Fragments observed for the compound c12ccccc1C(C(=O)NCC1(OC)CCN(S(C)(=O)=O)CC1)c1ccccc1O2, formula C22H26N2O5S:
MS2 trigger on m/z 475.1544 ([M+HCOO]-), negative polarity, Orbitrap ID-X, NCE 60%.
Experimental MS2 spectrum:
44.998: 21; 153.071: 2; 180.058: 11; 181.066: 100
